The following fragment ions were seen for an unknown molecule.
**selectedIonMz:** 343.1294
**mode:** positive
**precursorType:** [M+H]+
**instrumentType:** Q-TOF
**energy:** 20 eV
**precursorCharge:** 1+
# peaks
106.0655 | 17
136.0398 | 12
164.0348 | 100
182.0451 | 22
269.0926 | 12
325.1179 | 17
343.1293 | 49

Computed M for [M+H]+: 343.1294 - 1.0073 = 342.1221
The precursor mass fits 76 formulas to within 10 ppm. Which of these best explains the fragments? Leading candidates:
C11H18N8O3S -0.4 ppm, 100%
C18H18N2O5 +1.6 ppm, 100%
C13H19ClN6O3 +4.1 ppm, 100%
Candidate C18H18N2O5 preferred (+1.6 ppm, RDBE 11); candidates such as C11H18N8O3S achieve the same coverage only with more heteroatom kinds.
Here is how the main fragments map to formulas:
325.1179 C18H17N2O4+, loss of water (H2O)
269.0926 C15H13N2O3+, loss of C3H6O2
164.0348 C8H6NO3+, loss of C10H13NO2
136.0398 C7H6NO2+, loss of C11H13NO3
106.0655 C7H8N+, loss of C11H11NO5
Putative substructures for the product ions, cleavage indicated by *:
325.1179 *C(=O)C(C)Cc1ccc(NC(=O)c2ccc3c(n2)OCCO3)cc1
269.0926 *Cc1ccc(NC(=O)c2ccc3c(n2)OCCO3)cc1
164.0348 *C(=O)c1ccc2c(n1)OCCO2
136.0398 *c1ccc2c(n1)OCCO2
What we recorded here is 3-(4-{2H,3H-[1,4]dioxino[2,3-b]pyridine-6-amido}phenyl)-2-methylpropanoic acid, with formula C18H18N2O5 and SMILES CC(Cc1ccc(NC(=O)c2ccc3c(n2)OCCO3)cc1)C(=O)O.
